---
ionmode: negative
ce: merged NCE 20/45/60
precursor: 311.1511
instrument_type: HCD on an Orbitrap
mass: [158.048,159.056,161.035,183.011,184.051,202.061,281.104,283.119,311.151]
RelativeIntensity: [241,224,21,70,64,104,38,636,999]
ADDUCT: [M-H]-
FORMULA: C17H20N4O2
SMILES: Cc1nc2cc(C(=O)NC3CCNC34CCC4)ccc2c(=O)[nH]1
